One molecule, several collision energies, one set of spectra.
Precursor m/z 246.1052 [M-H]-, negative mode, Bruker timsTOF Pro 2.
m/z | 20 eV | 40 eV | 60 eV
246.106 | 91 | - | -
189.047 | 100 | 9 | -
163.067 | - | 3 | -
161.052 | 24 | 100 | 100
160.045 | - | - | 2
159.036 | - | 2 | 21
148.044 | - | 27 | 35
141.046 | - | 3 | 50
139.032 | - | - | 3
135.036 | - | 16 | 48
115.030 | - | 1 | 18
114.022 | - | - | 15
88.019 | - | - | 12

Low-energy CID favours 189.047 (C10H6FN2O-), whereas high-energy CID favours 161.052 (C9H6FN2-).
1. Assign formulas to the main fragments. 189.047 C10H6FN2O-; 161.052 C9H6FN2-; 148.044 C8H5FN2-; 141.046 C9H5N2-; 135.036 C7H4FN2-; 115.030 C7H3N2-; 114.022 C7H2N2-
2. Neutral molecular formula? C13H14FN3O
3. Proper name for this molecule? N-cyclopropyl-3-(4-fluoro-1H-1,3-benzodiazol-2-yl)propanamide
4. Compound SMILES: O=C(CCc1nc2c(F)cccc2[nH]1)NC1CC1
